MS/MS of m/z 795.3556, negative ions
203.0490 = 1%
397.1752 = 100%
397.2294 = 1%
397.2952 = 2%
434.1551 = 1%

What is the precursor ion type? [2M-H]-. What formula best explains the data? C20H25F3N2O3. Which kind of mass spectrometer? Bruker timsTOF Pro 2. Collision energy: 40 eV. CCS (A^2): 268.9.
